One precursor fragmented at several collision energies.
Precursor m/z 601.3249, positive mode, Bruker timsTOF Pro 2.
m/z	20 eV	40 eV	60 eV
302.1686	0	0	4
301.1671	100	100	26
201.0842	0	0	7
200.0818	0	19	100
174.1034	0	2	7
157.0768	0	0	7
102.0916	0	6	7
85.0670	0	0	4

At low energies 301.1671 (C16H21N4O2+) dominates the spectrum; 200.0818 (C11H10N3O+) does so at high energies.
Anyone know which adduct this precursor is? [2M+H]+. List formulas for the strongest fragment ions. 301.1671 C16H21N4O2+; 200.0818 C11H10N3O+. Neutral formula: C16H20N4O2. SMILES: Cc1nn(-c2ccccc2)cc1NC(=O)NC1CCCOC1.
